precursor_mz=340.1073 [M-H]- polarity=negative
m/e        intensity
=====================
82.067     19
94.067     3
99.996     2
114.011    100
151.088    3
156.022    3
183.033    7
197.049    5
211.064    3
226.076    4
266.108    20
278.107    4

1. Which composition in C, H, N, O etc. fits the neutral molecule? C15H20ClN3O4
2. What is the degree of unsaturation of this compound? 7
3. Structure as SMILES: Cn1cc(Cl)cc1C(=O)N1CCN(C2(C(=O)O)CCOC2)CC1
4. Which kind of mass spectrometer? Bruker timsTOF Pro 2
5. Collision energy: 40 eV
6. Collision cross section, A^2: 182.0
